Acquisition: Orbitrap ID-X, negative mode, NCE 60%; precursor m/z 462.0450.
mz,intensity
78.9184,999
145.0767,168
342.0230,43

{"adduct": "[M-H]-", "neutral_mass": "463.0532", "fragments": "342.0230 C16H13BrN3O-, 145.0767 C9H9N2-, 78.9184 Br-", "diagnostic_ions": "78.9184 = bromide", "formula": "C23H18BrN3O3", "rdbe": "16", "groups": "carboxylic acid; amide; nitrile; benzene ring; aryl bromide", "smiles": "Cc1cc(C=C(C#N)C(=O)Nc2cccc(Br)c2)c(C)n1-c1ccc(C(=O)O)cc1"}
